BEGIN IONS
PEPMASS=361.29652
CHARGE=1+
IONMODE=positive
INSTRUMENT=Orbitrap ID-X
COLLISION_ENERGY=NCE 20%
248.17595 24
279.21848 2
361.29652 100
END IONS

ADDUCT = [M+H]+
CANDIDATE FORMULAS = C21H36N4O (+0.9 ppm), C21H44S2 (+2.2 ppm), C18H37FN4O2 (-2.3 ppm); 6 CHNOPSFCl formulas within 5 ppm
FORMULA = C21H36N4O
FRAGMENTS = 248.17595 C14H22N3O+
SMILES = CCN(CC)c1cc(CCC(=O)NCCN(C)C2CCCCC2)ccn1
